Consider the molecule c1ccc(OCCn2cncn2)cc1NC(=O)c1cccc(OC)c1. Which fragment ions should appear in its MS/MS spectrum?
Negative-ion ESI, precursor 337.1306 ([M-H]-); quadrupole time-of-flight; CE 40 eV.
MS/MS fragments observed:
dominant (above 30% of base peak)	134.0250 [C7H4NO2-]
intermediate (5-30%)	92.0272 [C4H2N3-] 197.0608 [C13H9O2-] 225.0425 226.0513 [C13H8NO3-] 240.0669 [C14H10NO3-] 242.0829 [C14H12NO3-]
minor (below 5%)	68.0258 [C2H2N3-] 168.0581 [C10H6N3-] 252.0665 [C15H10NO3-] 268.0989 [C16H14NO3-] 322.1077 [C17H14N4O3-]
